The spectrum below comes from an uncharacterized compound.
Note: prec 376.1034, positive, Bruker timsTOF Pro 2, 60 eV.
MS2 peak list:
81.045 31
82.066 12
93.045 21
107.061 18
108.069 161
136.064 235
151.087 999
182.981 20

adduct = [M+H]+
precursor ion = C18H23BrN3O+
formula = C18H22BrN3O
groups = amide; benzene ring; pyrazole; aryl bromide
smiles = C(C)(C)c1cc(C(=O)N2CCCc3c(Br)cccc3C2)nn1C
